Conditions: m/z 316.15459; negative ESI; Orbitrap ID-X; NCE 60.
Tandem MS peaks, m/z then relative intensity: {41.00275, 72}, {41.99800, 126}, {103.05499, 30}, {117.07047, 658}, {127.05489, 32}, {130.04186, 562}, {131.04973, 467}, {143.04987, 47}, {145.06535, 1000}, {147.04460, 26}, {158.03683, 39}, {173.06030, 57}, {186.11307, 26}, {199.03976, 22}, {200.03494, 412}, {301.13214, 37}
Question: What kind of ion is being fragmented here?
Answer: [M-H]-
Question: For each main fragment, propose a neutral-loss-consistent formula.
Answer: 200.03494 C11H6NO3-, 145.06535 C10H9O-, 131.04973 C9H7O-, 130.04186 C9H6O-, 117.07047 C9H9-
Question: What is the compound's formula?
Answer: C18H23NO4
Question: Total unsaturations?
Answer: 8
Question: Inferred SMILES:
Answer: CC(=O)C1=C(O)C(=O)N(CCCOC(C)C)C1c1ccccc1
